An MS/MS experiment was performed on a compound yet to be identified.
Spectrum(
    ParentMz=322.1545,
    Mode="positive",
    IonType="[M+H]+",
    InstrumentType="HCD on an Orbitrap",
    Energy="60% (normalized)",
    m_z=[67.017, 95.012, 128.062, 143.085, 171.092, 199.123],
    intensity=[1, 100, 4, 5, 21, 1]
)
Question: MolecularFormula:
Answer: C19H19N3O2
Question: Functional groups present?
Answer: amide; benzene ring; furan; pyrazole
Question: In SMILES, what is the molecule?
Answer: Cc1cccc(-c2cc3n(n2)CCCN(C(=O)c2ccoc2)C3)c1
